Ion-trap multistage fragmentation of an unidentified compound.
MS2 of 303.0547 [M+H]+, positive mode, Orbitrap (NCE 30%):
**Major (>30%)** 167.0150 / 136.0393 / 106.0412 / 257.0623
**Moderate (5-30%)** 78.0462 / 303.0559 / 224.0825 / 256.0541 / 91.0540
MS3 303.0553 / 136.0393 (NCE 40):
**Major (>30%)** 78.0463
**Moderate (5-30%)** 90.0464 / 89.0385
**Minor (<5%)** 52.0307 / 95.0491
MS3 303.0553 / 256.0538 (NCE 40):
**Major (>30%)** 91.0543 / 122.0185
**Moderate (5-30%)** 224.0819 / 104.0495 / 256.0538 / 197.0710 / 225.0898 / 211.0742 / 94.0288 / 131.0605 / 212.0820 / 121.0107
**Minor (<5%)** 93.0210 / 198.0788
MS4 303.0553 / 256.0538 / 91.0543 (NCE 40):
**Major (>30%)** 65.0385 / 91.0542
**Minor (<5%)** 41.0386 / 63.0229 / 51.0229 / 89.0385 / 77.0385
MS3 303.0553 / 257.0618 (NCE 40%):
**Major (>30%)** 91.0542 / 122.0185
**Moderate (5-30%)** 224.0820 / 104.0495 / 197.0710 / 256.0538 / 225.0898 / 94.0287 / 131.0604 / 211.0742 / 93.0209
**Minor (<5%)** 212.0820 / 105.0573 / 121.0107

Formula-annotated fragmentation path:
C13H11N4O3S+, minus C6H5N3OS gives C7H6NO2+
C13H11N4O3S+, minus HNO2 gives C13H10N3OS+, minus C6H3N3OS gives C7H7+
C13H11N4O3S+, minus NO2 gives C13H11N3OS+
Q: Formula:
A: C13H10N4O3S
Q: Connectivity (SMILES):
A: O=[N+]([O-])c1ccc(CSc2n[nH]c(-c3ccco3)n2)cc1
